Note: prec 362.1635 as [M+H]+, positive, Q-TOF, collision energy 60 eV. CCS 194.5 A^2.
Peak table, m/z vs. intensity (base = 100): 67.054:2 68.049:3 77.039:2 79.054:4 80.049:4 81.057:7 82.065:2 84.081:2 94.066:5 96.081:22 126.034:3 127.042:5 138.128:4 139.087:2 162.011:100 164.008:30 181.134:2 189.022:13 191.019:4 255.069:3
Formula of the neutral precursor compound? C19H24ClN3O2. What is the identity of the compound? 7-chloro-N-{[4-hydroxy-1-(propan-2-yl)piperidin-4-yl]methyl}quinoline-2-carboxamide. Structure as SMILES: CC(C)N1CCC(O)(CNC(=O)c2ccc3ccc(Cl)cc3n2)CC1.
